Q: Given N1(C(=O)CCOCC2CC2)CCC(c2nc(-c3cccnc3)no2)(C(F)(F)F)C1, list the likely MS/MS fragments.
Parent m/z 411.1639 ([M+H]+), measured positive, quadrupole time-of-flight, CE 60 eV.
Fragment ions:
mz,intensity,formula
78.034,28,C5H4N+
98.040,23,
99.048,18,
105.044,15,
118.046,17,C5H6F2N+
119.030,15,
120.056,36,C6H6N3+
121.040,29,
126.035,10,
127.043,14,
132.056,30,C7H6N3+
146.040,100,
188.062,7,
218.074,7,
225.078,9,
236.063,17,C11H8F2N3O+
242.053,10,C10H7F3N3O+
245.083,49,C12H10FN4O+
256.070,7,C11H9F3N3O+
265.090,61,C12H11F2N4O+
Ion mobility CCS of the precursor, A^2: 185.9
